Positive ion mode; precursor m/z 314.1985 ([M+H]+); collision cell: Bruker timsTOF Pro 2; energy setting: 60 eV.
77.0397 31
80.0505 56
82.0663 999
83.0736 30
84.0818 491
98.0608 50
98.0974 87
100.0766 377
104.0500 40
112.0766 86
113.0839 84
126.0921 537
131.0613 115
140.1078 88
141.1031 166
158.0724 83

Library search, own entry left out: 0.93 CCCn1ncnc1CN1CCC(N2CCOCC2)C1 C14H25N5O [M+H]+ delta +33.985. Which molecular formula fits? C17H23N5O. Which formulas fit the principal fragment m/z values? 141.1031 C7H13N2O+, 126.0921 C7H12NO+, 100.0766 C5H10NO+, 84.0818 C5H10N+, 82.0663 C5H8N+. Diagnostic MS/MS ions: 100.0766 = methylene-morpholinium, 77.0397 = phenyl. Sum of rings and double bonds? 9. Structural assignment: c1ccc(-n2ncnc2CN2CCC(N3CCOCC3)C2)cc1. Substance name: 4-{1-[(1-phenyl-1H-1,2,4-triazol-5-yl)methyl]pyrrolidin-3-yl}morpholine.
